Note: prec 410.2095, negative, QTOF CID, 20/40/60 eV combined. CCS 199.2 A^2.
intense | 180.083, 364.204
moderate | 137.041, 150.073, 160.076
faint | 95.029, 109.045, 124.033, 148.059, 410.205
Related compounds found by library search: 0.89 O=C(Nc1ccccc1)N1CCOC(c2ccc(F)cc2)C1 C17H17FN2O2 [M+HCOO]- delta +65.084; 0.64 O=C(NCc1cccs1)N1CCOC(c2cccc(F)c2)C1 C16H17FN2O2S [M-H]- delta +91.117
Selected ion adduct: [M+HCOO]-
State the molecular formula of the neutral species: C19H28FN3O3
For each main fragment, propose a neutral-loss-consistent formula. 364.204 C19H27FN3O3-, 180.083 C10H11FNO-, 160.076 C10H10NO-, 150.073 C9H9FN-, 137.041 C8H6FO-
Structure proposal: CN(C)C1(CNC(=O)N2CCOC(c3cccc(F)c3)C2)CCOCC1
